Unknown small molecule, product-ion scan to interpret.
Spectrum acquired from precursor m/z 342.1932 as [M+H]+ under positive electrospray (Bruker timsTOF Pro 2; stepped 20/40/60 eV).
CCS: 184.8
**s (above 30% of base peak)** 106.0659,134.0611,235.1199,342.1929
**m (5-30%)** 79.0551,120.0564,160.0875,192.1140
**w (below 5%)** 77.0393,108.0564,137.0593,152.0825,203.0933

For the [M+H]+ case the neutral comes to 342.1932 - 1.0073 = 341.1859 Da.
How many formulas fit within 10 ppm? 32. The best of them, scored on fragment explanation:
C18H23N5O2 +2.2 ppm, 100%
C13H24ClN9 +4.7 ppm, 100%
C17H27NO6 +6.1 ppm, 100%
On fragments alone C18H23N5O2 and C13H24ClN9 are a draw. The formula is C18H23N5O2 (+2.2 ppm, RDBE 10).
Fragment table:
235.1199 C11H15N4O2+, loss of C7H9N
192.1140 C10H14N3O+, loss of C8H10N2O
160.0875 C9H10N3+, loss of C9H14N2O2
134.0611 C8H8NO+, loss of C10H16N4O
106.0659 C7H8N+, loss of C11H16N4O2
Which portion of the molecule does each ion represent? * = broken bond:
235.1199 *C(=O)NCC1CC(OC)CN1c1ccncn1
192.1140 *CC1CC(OC)CN1c1ccncn1
160.0875 *CC1CC(*)CN1c1ccncn1
134.0611 *C(=O)c1cccn1C1CC1
Result: 1-cyclopropyl-N-{[(2R,4R)-4-methoxy-1-(pyrimidin-4-yl)pyrrolidin-2-yl]methyl}-1H-pyrrole-2-carboxamide | C18H23N5O2 | COC1CC(CNC(=O)c2cccn2C2CC2)N(c2ccncn2)C1
